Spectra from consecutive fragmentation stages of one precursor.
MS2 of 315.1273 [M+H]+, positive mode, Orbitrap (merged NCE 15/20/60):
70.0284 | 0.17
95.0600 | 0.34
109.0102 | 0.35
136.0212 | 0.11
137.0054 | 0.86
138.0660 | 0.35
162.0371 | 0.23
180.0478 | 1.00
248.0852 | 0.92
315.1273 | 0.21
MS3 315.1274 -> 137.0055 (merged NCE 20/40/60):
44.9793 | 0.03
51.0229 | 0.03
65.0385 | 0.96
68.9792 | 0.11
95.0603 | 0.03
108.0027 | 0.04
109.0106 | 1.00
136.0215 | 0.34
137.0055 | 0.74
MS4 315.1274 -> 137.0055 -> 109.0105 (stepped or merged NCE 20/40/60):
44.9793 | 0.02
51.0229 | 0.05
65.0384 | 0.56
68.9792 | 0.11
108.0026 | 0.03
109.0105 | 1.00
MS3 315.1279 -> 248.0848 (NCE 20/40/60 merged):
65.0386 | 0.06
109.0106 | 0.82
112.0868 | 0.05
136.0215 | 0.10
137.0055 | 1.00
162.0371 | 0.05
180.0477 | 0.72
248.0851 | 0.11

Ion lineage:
C16H19N4OS+ -(C9H14N4)-> C7H5OS+ -(CO)-> C6H5S+
C16H19N4OS+ -(C4H5N)-> C12H14N3OS+
FORMULA	C16H18N4OS
SMILES	O=C(CC(c1ccsc1)n1cccc1)NCCn1cccn1
